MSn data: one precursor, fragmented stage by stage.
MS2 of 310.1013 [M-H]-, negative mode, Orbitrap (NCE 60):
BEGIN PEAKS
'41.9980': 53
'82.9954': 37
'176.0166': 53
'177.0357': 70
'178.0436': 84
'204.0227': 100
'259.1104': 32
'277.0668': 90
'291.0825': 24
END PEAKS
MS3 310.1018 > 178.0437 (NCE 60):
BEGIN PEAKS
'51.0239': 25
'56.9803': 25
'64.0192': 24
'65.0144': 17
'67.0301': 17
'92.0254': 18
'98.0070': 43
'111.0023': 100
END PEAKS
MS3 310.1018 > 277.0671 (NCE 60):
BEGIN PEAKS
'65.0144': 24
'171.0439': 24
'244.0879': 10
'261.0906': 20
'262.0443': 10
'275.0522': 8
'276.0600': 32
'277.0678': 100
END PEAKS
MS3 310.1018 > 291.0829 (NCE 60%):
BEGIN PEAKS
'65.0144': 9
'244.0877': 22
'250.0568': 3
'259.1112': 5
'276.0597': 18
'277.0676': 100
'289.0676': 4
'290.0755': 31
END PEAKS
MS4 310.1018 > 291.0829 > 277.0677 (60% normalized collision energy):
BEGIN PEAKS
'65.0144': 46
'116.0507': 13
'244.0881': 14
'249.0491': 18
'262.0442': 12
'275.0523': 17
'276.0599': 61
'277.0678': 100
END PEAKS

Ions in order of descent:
C17H16N3OS- -(C9H8O)-> C8H8N3S-
C17H16N3OS- -(CH5O)-> C16H11N3S-
C17H16N3OS- -(H3O)-> C17H13N3S- -(CH2)-> C16H11N3S-
formula	C17H17N3OS
smiles	CCc1ccc(C(=O)Nc2cc(-c3ccn[nH]3)sc2C)cc1
name	4-ETHYL-N-[2-METHYL-5-(1H-PYRAZOL-5-YL)THIOPHEN-3-YL]BENZAMIDE
